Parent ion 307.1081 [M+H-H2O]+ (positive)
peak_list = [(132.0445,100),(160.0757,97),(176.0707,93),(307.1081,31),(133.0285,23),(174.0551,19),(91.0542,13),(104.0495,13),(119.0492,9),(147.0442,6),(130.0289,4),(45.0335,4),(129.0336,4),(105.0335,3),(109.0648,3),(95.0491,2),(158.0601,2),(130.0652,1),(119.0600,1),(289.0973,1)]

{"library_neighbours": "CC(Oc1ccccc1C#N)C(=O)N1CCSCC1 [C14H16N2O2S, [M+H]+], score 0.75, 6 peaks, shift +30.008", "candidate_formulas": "C10H18ClFN6O3 (+0.3 ppm), C18H16N2O4 (+1.2 ppm), C11H22ClN4O3P (-1.3 ppm), C14H23F2O2PS (-3.3 ppm), C14H20F3O3P (+3.6 ppm); 27 CHNOPSFCl formulas within 5 ppm", "formula": "C18H16N2O4", "smiles": "O=C1c2ccccc2C(O)N1CCN1C(=O)c2ccccc2C1O", "name": "2,2'-ethane-1,2-diylbis(3-hydroxy-2,3-dihydro-1H-isoindol-1-one)", "instrument": "Orbitrap ID-X", "collision_energy": "NCE 20/30/60 merged"}
